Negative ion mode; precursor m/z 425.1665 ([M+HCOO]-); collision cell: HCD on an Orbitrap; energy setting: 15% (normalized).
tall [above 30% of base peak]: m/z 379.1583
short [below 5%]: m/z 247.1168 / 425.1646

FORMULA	C16H28O10
CLASS	Carbohydrates and carbohydrate conjugates
SMILES	C=CC(C)(C)OC1OC(COC2OCC(O)(CO)C2O)C(O)C(O)C1O
